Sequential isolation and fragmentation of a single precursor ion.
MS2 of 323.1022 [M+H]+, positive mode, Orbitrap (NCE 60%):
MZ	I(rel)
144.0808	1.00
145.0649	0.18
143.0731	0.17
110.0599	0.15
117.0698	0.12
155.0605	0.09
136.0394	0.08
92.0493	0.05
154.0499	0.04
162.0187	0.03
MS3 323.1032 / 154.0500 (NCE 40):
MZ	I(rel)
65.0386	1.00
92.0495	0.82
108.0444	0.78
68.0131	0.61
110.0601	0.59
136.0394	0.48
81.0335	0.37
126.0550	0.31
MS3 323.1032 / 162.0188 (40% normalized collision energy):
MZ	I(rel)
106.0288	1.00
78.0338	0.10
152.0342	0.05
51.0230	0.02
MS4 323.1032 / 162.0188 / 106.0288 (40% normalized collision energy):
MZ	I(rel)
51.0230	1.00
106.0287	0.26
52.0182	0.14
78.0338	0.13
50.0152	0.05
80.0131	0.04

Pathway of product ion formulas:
C18H15N2O4+, minus C11H7NO gives C7H8NO3+
C18H15N2O4+, minus C10H11NO gives C8H4NO3+, minus C2O2 gives C6H4NO+
Formula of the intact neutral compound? C18H14N2O4
Identified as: FzM1.8
Structure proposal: O=C(Nc1cc(O)cc(C(=O)O)c1)Nc1ccc2ccccc2c1
